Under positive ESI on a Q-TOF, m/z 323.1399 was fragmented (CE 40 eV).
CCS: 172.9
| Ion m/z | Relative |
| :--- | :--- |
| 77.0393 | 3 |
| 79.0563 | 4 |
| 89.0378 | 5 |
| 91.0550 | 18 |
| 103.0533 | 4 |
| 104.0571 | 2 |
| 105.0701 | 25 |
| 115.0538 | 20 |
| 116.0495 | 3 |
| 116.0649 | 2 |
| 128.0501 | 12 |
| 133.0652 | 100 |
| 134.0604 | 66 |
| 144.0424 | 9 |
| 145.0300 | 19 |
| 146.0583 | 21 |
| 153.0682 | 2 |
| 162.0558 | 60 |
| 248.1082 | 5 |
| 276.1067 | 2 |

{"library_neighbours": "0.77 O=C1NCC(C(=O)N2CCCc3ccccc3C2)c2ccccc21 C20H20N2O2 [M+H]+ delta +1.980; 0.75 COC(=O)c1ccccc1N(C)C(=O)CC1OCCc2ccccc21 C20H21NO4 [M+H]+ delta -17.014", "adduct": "[M+H]+", "neutral_mass": "322.1317", "formula": "C19H18N2O3", "precursor_ion": "C19H19N2O3+", "fragments": "162.0558 C9H8NO2+, 134.0604 C8H8NO+, 133.0652 C9H9O+, 115.0538 C9H7+, 105.0701 C8H9+", "diagnostic_ions": "91.0550 = benzyl/tropylium", "smiles": "O=C1NCC(C(=O)NC2c3ccccc3CC2O)c2ccccc21"}
